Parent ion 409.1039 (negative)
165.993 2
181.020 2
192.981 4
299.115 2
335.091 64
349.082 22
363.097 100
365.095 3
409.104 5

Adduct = [M+HCOO]-
Neutral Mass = 364.1051
Formula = C15H17ClN6O3
Fragments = 363.097 C15H16ClN6O3-; 349.082 C14H14ClN6O3-
Neutral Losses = CH2O2 (formic acid from the adduct) to 363.097
Smiles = COc1cc(-n2cnnn2)c(Cl)cc1C(=O)N1CCC(NC(C)=O)C1
Instrument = Bruker timsTOF Pro 2
Collision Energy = 20 eV
Ccs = 188.3
